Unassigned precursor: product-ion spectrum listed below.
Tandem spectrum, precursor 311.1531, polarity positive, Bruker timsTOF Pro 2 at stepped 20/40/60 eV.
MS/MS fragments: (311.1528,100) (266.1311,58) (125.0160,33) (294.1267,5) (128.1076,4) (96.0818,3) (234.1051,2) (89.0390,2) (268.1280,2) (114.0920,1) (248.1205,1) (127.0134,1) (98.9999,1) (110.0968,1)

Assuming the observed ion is [M+H]+, M is 311.1531 - 1.0073 = 310.1458 Da.
My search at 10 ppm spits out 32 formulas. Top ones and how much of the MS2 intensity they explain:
C12H24FN2O4P +0.2 ppm, 92%
C11H20F2N4O4 +1.8 ppm, 93%
C16H23ClN2O2 +3.3 ppm, 95%
C15H23N2O3P +3.9 ppm, 95%
Spectrum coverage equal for C16H23ClN2O2 and C15H23N2O3P. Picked C16H23ClN2O2, +3.3 ppm, RDBE 6.
Fragment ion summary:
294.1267 C16H21ClNO2+, loss of ammonia (H3N)
266.1311 C15H21ClNO+, loss of formamide (or NH3 + CO) (CH3NO)
128.1076 C7H14NO+, loss of C9H10ClNO
125.0160 C7H6Cl+, loss of C9H18N2O2; chlorobenzyl
Product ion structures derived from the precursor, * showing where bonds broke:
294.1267 *C(=O)C(O)C1CCN(CCCc2ccc(Cl)cc2)CC1
266.1311 *C(O)C1CCN(CCCc2ccc(Cl)cc2)CC1
128.1076 *CN1CCC(C(*)O)CC1
125.0160 *Cc1ccc(Cl)cc1
The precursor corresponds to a C16H23ClN2O2 species with structure NC(=O)C(O)C1CCN(CCCc2ccc(Cl)cc2)CC1.
